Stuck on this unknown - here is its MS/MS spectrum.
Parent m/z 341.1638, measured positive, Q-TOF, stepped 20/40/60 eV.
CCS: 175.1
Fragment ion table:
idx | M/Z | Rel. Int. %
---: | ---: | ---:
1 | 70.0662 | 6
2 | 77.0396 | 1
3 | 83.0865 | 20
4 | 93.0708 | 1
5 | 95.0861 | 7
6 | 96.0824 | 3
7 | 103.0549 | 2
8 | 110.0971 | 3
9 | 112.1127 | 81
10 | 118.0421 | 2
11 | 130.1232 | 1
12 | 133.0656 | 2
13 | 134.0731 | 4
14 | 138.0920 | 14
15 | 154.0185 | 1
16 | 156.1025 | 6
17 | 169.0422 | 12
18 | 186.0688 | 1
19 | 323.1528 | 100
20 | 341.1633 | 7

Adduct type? [M+H]+. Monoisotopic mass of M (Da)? 340.1554. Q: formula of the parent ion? C17H26ClN2O3+. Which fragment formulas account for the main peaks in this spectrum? 323.1528 C17H24ClN2O2+; 112.1127 C7H14N+; 83.0865 C6H11+. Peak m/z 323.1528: C17H24ClN2O2+. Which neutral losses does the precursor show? H2O (water) to 323.1528. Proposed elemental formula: C17H25ClN2O3. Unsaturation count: 6. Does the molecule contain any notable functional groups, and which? alcohol; methoxy; urea; benzene ring; aryl chloride. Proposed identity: N-[2-(2-chloro-4-methoxyphenyl)ethyl]-4-hydroxy-4-methylazepane-1-carboxamide. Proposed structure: COc1ccc(CCNC(=O)N2CCCC(C)(O)CC2)c(Cl)c1.
